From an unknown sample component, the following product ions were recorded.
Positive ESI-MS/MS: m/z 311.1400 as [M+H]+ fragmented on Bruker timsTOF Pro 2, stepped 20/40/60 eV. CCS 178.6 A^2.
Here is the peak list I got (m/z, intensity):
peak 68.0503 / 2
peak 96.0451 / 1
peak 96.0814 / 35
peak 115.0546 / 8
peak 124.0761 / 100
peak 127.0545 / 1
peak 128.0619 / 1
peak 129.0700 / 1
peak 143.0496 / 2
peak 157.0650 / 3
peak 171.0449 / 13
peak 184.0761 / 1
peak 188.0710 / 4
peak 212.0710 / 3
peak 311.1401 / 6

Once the [M+H]+ adduct is accounted for, M = 311.1400 - 1.0073 = 310.1327 Da.
39 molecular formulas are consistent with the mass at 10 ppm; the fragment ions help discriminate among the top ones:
C11H18N8OS +1.0 ppm, 99%
C18H18N2O3 +3.2 ppm, 100%
C8H16F2N8O3 +4.5 ppm, 100%
C12H19N6O2P +6.5 ppm, 100%
C11H15FN8O2 +8.1 ppm, 100%
Tie-break: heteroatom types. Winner C18H18N2O3 (+3.2 ppm, RDBE 11); runner-up C8H16F2N8O3 needs more element kinds.
Can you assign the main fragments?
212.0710 C13H10NO2+, loss of C5H9NO
188.0710 C11H10NO2+, loss of C7H9NO
171.0449 C11H7O2+, loss of C7H12N2O
124.0761 C7H10NO+, loss of C11H9NO2
115.0546 C9H7+, loss of C9H12N2O3
96.0814 C6H10N+, loss of C12H9NO3
Record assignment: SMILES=O=C(NC1CC(=O)N(C2CC2)C1)c1cccc(-c2ccoc2)c1; formula=C18H18N2O3
